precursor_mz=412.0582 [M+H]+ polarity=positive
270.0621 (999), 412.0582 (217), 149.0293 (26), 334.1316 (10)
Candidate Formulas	C11H18Cl2F3N5O2S (-0.3 ppm), C20H14FN3O2S2 (-0.5 ppm), C13H12ClFN9O2P (-3.6 ppm), C18H5F4N7O (+4.3 ppm); 117 CHNOPSFCl formulas within 5 ppm
Formula	C20H14FN3O2S2
Fragments	270.0621 C15H11FN2S+
Smiles	O=S(=O)(Nc1ccccc1-c1csc(-c2ccccc2F)n1)c1cccnc1
Instrument	Orbitrap ID-X
Collision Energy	20% (normalized)
